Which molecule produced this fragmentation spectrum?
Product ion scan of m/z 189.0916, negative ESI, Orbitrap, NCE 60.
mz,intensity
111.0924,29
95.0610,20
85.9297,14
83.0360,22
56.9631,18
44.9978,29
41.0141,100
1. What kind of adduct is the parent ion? [M+Cl]-
2. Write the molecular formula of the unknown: C7H14N4
3. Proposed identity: Guancydine
4. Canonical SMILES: CCC(C)(C)N=C(N)NC#N
